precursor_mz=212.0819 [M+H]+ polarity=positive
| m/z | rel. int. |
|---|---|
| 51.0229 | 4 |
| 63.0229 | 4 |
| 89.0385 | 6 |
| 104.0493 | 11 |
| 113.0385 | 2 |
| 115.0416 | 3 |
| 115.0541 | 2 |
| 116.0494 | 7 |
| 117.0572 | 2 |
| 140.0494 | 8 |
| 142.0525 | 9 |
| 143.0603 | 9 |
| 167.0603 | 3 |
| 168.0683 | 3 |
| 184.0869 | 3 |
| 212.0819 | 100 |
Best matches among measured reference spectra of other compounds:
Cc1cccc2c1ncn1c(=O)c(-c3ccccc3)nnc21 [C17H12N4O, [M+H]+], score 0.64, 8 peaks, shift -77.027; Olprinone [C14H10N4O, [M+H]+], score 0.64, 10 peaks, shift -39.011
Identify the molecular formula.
C12H9N3O
Write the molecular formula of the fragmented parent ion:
C12H10N3O+
Major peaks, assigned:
167.0603 C11H7N2+; 143.0603 C9H7N2+; 142.0525 C9H6N2+; 63.0229 C5H3+
Chemical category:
Organoheterocyclic compounds > Pyridines and derivatives > Bipyridines and oligopyridines
Top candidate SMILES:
Cc1[nH]c(=O)c(C#N)cc1-c1ccncc1
Q: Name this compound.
milrinone
Instrument:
Orbitrap ID-X, MSn scans merged into one pseudo-MS2
CE:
NCE 20/40/60 merged
